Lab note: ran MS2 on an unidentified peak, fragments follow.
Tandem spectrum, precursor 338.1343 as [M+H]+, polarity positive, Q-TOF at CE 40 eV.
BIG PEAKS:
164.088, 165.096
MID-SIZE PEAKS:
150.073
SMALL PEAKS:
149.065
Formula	C16H20FN3O2S
Smiles	CCn1cc(S(=O)(=O)N2CCCc3ccc(F)c(C)c32)nc1C
